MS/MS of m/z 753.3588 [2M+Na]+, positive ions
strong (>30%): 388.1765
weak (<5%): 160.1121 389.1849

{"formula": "C20H23N5O2", "precursor_ion": "C40H46N10NaO4+", "groups": "amide; methoxy; tertiary amine; benzene ring; piperidine; pyrazole; pyrimidine", "name": "N-{1-[(3-methoxyphenyl)methyl]piperidin-4-yl}pyrazolo[1,5-a]pyrimidine-3-carboxamide", "smiles": "COc1cccc(CN2CCC(NC(=O)c3cnn4cccnc34)CC2)c1", "instrument": "Bruker timsTOF Pro 2", "collision_energy": "60 eV", "ccs": "277.9"}
